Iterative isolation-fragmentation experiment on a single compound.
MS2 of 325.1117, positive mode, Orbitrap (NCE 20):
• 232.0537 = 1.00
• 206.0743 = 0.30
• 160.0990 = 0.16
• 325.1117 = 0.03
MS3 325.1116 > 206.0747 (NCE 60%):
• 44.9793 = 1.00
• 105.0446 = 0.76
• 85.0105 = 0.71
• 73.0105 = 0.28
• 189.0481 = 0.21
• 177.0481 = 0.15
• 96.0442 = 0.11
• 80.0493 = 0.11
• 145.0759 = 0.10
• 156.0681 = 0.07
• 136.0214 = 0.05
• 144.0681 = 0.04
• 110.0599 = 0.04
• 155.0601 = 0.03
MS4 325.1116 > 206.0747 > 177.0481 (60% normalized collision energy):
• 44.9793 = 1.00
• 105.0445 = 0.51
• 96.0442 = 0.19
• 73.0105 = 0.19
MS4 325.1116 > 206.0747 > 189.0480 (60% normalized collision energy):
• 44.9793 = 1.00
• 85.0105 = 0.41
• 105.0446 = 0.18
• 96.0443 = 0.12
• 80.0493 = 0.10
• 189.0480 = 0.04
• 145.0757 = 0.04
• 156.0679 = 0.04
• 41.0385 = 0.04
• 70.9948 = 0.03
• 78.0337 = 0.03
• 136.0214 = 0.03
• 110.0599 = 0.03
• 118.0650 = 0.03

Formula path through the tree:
C17H17N4OS+ -(C7H5NO)-> C10H12N3S+ -(CH3N)-> C9H9N2S+
C17H17N4OS+ -(C7H5NO)-> C10H12N3S+ -(H3N)-> C10H9N2S+
What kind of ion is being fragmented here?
[M+H]+
What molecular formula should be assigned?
C17H16N4OS
Structure, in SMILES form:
O=C(NCCc1csc(-c2ccccn2)n1)Nc1ccccc1
